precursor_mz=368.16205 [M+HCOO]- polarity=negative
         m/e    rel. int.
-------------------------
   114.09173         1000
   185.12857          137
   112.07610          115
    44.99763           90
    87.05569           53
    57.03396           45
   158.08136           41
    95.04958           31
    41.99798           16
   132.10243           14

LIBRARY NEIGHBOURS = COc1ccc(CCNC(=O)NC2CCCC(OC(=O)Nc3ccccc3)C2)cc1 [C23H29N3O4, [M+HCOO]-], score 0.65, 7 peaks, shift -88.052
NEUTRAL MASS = 323.1645
FORMULA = C16H22FN3O3
PRECURSOR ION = C17H23FN3O5-
GROUPS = urea; carbamate; benzene ring; aryl fluoride
SMILES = CCNC(=O)NC1CCCC(OC(=O)Nc2ccc(F)cc2)C1
INSTRUMENT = Orbitrap ID-X
COLLISION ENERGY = NCE 60
